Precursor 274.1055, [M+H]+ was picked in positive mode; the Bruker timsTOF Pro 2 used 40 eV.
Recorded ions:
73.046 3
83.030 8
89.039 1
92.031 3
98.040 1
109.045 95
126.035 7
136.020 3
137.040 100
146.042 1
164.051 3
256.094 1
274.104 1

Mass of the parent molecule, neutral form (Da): 273.0977
PRECURSOR_FORMULA: C13H15F3NO2+
Fragment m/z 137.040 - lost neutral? C5H9F2NO
MolecularFormula: C13H14F3NO2
Note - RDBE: 6
Q: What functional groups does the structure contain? amide; alcohol; benzene ring; pyrrolidine; aryl fluoride
Best-matching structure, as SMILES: Cc1c(F)cccc1C(=O)N1CCC(O)(C(F)F)C1
Identify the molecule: 3-(difluoromethyl)-1-(3-fluoro-2-methylbenzoyl)pyrrolidin-3-ol
